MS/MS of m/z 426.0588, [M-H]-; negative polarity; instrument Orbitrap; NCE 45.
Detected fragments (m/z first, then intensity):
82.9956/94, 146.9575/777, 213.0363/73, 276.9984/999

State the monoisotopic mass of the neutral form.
427.0660
Neutral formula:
C20H17N3O4S2
Predicted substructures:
aniline nitrogen; sulfonamide; benzene ring; thiophene
Report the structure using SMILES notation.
CCOc1ccc(-c2nc(-c3ccc(NS(=O)(=O)c4cccs4)cc3)no2)cc1
